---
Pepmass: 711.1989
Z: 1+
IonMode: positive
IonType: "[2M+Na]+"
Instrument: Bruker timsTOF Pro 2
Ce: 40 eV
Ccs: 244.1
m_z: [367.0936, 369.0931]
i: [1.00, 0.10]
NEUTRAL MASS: 344.1042
FORMULA: C14H20N2O6S
